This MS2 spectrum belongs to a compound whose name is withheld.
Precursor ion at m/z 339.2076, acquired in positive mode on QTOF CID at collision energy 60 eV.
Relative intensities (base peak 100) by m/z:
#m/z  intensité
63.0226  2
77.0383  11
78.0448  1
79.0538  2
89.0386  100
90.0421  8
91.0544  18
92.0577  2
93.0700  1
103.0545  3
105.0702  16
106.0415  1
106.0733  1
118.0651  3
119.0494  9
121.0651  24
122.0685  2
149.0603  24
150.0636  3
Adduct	[M+H]+
Formula	C21H26N2O2
Smiles	COCc1cccc(C(=O)NCc2ccccc2CN2CCCC2)c1
